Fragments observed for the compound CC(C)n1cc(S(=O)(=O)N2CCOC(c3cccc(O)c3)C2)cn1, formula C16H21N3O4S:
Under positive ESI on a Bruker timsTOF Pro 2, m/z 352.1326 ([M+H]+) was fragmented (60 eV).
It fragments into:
S (over 30%): 148.076 / 146.061 / 133.053 / 130.992 / 91.055
M (5 to 30%): 131.050 / 127.055 / 121.066 / 120.082 / 107.050 / 103.055 / 77.040
